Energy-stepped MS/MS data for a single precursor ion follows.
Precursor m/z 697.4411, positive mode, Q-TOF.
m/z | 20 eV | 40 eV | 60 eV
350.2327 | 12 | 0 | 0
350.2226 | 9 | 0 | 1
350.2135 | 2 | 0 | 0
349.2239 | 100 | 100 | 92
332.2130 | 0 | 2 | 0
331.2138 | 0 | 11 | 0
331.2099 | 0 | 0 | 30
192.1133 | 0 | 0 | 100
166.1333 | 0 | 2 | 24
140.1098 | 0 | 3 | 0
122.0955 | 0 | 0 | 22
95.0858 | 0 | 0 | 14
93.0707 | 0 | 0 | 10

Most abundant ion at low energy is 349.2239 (C18H29N4O3+); at high energy it is 192.1133 (C10H14N3O+).
Q: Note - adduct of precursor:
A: [2M+H]+
Q: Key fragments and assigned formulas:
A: 349.2239 C18H29N4O3+; 331.2138 C18H27N4O2+; 192.1133 C10H14N3O+; 166.1333 C9H16N3+; 122.0955 C8H12N+; 95.0858 C7H11+; 93.0707 C7H9+
Q: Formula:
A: C18H28N4O3
Q: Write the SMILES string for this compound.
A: Cn1cc(NC(=O)NCC2CC3CC2C(O)C3O)c(C2CCCC2)n1
